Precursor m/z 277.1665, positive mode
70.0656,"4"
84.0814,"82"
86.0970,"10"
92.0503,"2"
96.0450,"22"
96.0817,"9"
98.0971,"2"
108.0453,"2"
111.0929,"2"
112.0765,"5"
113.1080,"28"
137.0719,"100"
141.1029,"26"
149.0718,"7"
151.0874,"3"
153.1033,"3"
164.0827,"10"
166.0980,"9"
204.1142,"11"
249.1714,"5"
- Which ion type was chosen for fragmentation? [M+H]+
- Anyone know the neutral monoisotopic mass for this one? 276.1586
- Composition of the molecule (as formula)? C14H20N4O2
- Molecular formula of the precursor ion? C14H21N4O2+
- Which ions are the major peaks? 204.1142 C11H14N3O+, 164.0827 C8H10N3O+, 141.1029 C7H13N2O+, 137.0719 C7H9N2O+, 113.1080 C6H13N2+, 96.0450 C5H6NO+, 86.0970 C5H12N+, 84.0814 C5H10N+
- Annotated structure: COc1ncnc2c1CN(C1CCCCNC1=O)CC2
- MS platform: Bruker timsTOF Pro 2
- Collision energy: 40 eV
- CCS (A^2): 164.2
